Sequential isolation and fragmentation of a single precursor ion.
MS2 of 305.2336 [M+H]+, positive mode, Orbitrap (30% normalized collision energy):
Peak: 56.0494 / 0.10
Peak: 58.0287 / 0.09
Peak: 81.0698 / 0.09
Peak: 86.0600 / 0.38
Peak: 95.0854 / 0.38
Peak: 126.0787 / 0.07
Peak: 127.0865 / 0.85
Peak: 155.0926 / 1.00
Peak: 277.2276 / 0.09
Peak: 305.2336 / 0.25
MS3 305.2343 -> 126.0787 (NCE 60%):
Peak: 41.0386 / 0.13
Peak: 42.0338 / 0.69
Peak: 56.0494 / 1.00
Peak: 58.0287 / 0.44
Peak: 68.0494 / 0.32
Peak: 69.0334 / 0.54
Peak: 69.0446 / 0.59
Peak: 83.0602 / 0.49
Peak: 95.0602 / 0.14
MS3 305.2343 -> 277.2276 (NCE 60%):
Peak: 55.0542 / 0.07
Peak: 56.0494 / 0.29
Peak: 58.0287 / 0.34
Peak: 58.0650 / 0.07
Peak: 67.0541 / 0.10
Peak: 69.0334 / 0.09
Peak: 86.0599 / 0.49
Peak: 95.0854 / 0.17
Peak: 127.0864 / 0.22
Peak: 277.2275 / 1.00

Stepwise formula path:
C17H29N4O+ -(N2)-> C17H29N2O+
{"formula": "C17H28N4O", "smiles": "c1cn(C2COCC2NC2CCC3(CCCCC3)CC2)nn1", "name": "(3R,4S)-N-{spiro[5.5]undecan-3-yl}-4-(1H-1,2,3-triazol-1-yl)oxolan-3-amine"}
